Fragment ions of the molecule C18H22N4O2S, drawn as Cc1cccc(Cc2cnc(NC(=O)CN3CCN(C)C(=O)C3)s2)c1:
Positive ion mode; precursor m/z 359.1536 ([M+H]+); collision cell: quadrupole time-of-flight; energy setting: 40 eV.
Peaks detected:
high [> 30 %]: m/z 127.087, 99.092
mid [5–30 %]: m/z 217.080, 205.080
